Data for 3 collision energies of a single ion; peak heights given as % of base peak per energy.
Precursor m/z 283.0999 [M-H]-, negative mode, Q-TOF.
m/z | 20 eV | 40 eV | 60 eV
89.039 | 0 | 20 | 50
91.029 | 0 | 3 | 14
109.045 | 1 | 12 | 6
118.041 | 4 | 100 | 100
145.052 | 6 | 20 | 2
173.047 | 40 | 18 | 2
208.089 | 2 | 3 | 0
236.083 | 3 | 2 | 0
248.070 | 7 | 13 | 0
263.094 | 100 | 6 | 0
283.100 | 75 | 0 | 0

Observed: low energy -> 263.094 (C15H11N4O-) base peak; high energy -> 118.041 (C6H4N3-) base peak.
1. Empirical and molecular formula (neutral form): C15H13FN4O
2. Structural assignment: Cc1cccc(C(=O)NCc2nc3cccnc3[nH]2)c1F
